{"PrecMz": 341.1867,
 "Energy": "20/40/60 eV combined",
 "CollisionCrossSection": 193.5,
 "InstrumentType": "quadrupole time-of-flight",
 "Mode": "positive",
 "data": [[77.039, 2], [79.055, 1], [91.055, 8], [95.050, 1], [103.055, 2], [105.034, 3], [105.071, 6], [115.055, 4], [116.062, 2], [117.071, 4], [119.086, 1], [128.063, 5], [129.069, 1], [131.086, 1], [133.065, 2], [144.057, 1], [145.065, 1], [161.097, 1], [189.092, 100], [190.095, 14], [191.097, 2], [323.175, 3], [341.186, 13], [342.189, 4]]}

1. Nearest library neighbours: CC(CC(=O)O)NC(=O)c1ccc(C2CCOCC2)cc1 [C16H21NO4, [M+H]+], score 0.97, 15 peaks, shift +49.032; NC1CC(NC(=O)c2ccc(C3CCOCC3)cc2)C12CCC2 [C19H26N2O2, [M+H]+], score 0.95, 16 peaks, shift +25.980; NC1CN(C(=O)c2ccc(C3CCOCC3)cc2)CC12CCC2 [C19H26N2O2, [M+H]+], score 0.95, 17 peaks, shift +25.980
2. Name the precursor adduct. [M+H]+
3. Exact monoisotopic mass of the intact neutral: 340.1787
4. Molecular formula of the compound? C20H24N2O3
5. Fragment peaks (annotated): 189.092 C12H13O2+; 105.071 C8H9+; 91.055 C7H7+
6. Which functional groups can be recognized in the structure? amide; benzene ring
7. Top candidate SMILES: c1(CNC(=O)c2ccc(C3CCOCC3)cc2)noc2c1CCCC2
